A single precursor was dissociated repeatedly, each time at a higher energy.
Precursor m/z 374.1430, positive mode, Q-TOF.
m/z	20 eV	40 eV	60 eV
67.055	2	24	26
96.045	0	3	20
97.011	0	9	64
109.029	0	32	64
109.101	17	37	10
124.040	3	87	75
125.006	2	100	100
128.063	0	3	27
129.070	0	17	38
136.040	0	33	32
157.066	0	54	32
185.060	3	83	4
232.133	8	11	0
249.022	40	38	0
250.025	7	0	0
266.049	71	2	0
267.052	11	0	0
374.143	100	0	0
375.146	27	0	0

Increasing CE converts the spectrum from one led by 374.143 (C20H24NO4S+) to one led by 125.006 (C6H5OS+).
Adduct	[M+H-H2O]+
Formula	C20H25NO5S
Smiles	O=C(NCC1(O)CCCCCC1)c1occc1CS(=O)(=O)c1ccccc1
